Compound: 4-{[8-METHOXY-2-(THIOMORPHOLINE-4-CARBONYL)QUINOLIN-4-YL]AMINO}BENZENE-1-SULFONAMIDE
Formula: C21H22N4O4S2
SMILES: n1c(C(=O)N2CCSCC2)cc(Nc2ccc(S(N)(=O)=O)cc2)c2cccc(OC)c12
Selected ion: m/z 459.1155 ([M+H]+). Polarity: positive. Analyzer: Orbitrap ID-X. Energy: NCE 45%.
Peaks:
m/e | Relative intensity
:-: | :-:
247.086 | 16
328.075 | 100
346.084 | 23
